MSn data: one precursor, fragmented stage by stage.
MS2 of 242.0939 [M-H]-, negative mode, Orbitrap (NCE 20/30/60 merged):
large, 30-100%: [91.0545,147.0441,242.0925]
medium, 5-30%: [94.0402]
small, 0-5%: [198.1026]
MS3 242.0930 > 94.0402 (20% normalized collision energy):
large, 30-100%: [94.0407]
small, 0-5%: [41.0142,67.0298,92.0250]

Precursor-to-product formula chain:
C13H12N3O2- -(C9H8O2)-> C4H4N3-
Molecular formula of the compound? C13H13N3O2. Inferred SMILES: O=C(O)C(Cc1ccccc1)Nc1ncccn1.
